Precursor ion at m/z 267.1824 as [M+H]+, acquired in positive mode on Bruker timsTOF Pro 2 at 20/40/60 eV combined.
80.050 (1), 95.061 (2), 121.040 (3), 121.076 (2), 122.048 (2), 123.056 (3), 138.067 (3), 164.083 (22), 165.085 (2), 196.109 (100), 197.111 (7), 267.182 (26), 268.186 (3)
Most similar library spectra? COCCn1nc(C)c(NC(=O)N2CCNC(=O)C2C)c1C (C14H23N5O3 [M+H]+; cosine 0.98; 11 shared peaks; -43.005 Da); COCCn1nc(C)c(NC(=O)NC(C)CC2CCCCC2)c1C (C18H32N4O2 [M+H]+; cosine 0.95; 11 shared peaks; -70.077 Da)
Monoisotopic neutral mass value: 266.1743
Predicted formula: C13H22N4O2
Deduce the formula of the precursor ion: C13H23N4O2+
Structure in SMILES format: COCCn1nc(C)c(NC(=O)N2CC(C)C2)c1C
